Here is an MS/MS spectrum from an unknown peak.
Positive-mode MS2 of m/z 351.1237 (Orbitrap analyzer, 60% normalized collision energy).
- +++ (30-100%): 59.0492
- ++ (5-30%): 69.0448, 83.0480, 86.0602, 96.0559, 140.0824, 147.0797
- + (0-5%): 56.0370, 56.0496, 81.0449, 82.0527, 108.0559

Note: [M+H]+ assumed; M = 351.1237 - 1.0073 = 350.1164 Da.
Of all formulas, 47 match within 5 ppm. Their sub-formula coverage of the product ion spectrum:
C12H12F2N10O +0.2 ppm, 100%
C14H18N6O3S +0.9 ppm, 100%
C22H14N4O -1.0 ppm, 100%
C14H18N6O3S and C22H14N4O explain the fragments about equally well. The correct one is C14H18N6O3S (+0.9 ppm, RDBE 9).
Which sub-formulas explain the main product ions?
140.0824 C6H10N3O+, loss of C8H9N3O2S
108.0559 C5H6N3+, loss of C9H13N3O3S
96.0559 C4H6N3+, loss of C10H13N3O3S
83.0480 C3H5N3+, loss of C11H14N3O3S
69.0448 C3H5N2+, loss of C11H14N4O3S
59.0492 C3H7O+, loss of C11H12N6O2S
Bond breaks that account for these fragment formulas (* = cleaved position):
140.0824 *Nc1cnn(CCOC)c1
108.0559 *CCn1cc(N*)cn1
96.0559 *Cn1cc(N*)cn1
83.0480 *Nc1cnn(*)c1
Identified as COCCn1cc(NS(=O)(=O)c2cnc3c(c2)c(C)nn3C)cn1 (molecular formula C14H18N6O3S).
